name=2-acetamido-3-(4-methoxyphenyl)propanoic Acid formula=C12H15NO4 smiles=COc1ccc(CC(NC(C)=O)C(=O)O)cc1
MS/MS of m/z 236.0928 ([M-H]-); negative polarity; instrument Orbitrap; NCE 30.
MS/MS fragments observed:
#m/z|Relative intensity|Ion
41.998|5|CNO-
58.030|36|C2H4NO-
70.030|13|C3H4NO-
106.042|24|C7H6O-
119.050|6|C8H7O-
177.055|22|C10H9O3-
194.082|100|C10H12NO3-
236.092|7|C12H14NO4-
